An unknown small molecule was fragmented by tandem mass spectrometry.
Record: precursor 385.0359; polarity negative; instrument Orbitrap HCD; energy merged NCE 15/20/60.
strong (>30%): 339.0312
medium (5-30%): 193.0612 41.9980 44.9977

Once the [M+HCOO]- adduct is accounted for, M = 385.0359 - 44.9982 = 340.0377 Da.
Mass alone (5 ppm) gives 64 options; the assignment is C15H14Cl2N2O3, error -1.3 ppm, RDBE 9.
Assign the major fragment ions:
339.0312 C15H13Cl2N2O3-, loss of formic acid from the adduct (CH2O2)
193.0612 C9H9N2O3-, loss of C7H6Cl2O2
41.9980 CNO-, loss of C15H15Cl2NO4; cyanate
Each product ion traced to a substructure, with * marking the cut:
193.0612 *C(=O)NCCCNC(=O)c1ccco1
Conclusion: N-{3-[(2,5-dichlorobenzoyl)amino]propyl}-2-furamide, C15H14Cl2N2O3, O=C(NCCCNC(=O)c1cc(Cl)ccc1Cl)c1ccco1.
